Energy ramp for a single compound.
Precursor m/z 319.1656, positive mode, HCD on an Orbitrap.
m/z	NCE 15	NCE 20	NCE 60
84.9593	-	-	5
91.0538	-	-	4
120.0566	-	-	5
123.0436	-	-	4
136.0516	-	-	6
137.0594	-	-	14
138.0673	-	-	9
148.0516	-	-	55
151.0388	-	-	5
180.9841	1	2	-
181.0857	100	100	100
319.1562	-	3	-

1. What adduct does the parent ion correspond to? [M+H]+
2. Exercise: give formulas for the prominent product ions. 181.0857 C10H13O3+; 148.0516 C9H8O2+; 137.0594 C8H9O2+
3. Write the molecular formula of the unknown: C17H22N2O4
4. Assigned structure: COc1cc(CNCCOc2ccccn2)cc(OC)c1OC
